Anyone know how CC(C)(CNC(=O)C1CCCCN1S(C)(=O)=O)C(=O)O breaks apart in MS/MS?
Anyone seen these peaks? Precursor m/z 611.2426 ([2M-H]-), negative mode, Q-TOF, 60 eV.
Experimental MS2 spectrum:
above 30% of base peak: 227.1400 [C11H19N2O3-] 305.1175 [C12H21N2O5S-]
5-30%: 78.9858 [CH3O2S-] 188.0383 [C7H10NO3S-] 225.1243 [C11H17N2O3-]
below 5%: 116.0714 [C5H10NO2-] 125.0717 [C6H9N2O-] 205.0650 [C7H13N2O3S-]
CCS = 235.3
